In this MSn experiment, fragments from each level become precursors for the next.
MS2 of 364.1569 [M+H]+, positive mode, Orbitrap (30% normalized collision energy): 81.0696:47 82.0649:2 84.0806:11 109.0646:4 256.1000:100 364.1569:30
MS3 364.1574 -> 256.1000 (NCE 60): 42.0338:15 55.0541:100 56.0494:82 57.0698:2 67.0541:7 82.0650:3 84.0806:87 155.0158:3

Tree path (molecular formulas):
C19H26NO4S+ -(C7H8O)-> C12H18NO3S+
Question: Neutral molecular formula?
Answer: C19H25NO4S
Question: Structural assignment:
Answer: C1=CCC(C(=O)N2CCC(S(=O)(=O)c3ccc(OC)cc3)CC2)CC1
